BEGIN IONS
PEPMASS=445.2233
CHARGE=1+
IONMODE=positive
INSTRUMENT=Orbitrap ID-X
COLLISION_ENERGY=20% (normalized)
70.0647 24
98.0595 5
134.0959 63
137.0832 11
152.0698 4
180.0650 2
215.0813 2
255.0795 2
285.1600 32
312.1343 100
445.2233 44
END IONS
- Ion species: [M+H]+
- Which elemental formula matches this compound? C26H28N4O3
- Report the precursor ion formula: C26H29N4O3+
- Which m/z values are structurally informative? 70.0647 = pyrrolinium (proline/pyrrolidine immonium)
- Ring/double-bond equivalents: 15
- Which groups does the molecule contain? amide; lactam; benzene ring; pyrrolidine
- Canonical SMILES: Cc1ccc(-c2noc(C3CCCN3C(=O)C3CC(=O)N(c4ccc(C)c(C)c4)C3)n2)cc1
- What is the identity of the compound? 1-(3,4-DIMETHYLPHENYL)-4-{2-[3-(4-METHYLPHENYL)-1,2,4-OXADIAZOL-5-YL]PYRROLIDINE-1-CARBONYL}PYRROLIDIN-2-ONE
